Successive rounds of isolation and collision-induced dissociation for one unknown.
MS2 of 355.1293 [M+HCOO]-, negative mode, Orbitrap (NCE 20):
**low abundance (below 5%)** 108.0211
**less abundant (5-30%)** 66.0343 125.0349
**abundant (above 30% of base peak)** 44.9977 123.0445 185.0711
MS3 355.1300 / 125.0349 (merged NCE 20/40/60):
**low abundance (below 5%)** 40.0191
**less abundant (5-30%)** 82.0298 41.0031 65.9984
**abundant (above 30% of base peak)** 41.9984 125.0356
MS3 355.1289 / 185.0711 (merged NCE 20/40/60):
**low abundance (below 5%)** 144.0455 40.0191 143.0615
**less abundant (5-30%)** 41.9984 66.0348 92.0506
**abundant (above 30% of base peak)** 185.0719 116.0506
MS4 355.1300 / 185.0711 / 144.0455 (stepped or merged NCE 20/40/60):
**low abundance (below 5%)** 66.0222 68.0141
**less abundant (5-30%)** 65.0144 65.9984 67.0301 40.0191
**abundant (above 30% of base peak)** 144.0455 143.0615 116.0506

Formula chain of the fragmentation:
C19H19N2O5-, minus C14H14O3 gives C5H5N2O2-
C19H19N2O5-, minus C8H10O4 gives C11H9N2O-, minus C2H3N gives C9H6NO-
Formula: C18H18N2O3
Smiles: COc1ccccc1OCC#CCNC(=O)Nc1ccccc1
